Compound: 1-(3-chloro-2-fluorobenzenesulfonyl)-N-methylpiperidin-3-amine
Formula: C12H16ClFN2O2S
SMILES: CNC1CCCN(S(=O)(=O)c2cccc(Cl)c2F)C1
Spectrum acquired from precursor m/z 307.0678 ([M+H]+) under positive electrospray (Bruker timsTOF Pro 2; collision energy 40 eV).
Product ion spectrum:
Minor [<5%]:
82.065, 83.073, 108.984, 148.962, 176.958, 178.024
Intermediate [5-30%]:
144.986, 221.979, 276.027
Dominant [>30%]:
128.990, 156.997, 192.953
Collision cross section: 164.7
